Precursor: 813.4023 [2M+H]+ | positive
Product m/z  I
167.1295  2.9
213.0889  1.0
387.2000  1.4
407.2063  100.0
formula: C21H25F3N4O
precursor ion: C42H51F6N8O2+
smiles: O=C(NCc1nnc2n1CCCCC2)C1(c2cccc(C(F)(F)F)c2)CCCC1
instrument: Bruker timsTOF Pro 2
collision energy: stepped 20/40/60 eV
ccs: 267.6
